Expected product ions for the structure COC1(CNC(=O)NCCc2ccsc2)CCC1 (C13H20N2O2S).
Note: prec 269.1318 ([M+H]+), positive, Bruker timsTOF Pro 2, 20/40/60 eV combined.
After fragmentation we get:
up to 5% | 67.0552 [C5H7+]
5 to 30% | 77.0392, 116.1076 [C6H14NO+], 128.0538 [C6H10NS+], 269.1330 [C13H21N2O2S+]
over 30% | 84.0815 [C5H10N+], 111.0270 [C6H7S+], 237.1062 [C12H17N2OS+]
Ion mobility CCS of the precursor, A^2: 158.2
